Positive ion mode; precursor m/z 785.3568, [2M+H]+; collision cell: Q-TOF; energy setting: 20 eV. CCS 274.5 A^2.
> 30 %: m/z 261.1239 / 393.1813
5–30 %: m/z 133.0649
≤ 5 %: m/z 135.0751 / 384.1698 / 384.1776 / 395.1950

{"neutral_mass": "392.1736", "formula": "C23H24N2O4", "fragments": "393.1813 C23H25N2O4+; 261.1239 C14H17N2O3+; 133.0649 C9H9O+", "smiles": "Cc1noc(C)c1COc1ccc(CC(=O)NC2CCOc3ccccc32)cc1"}
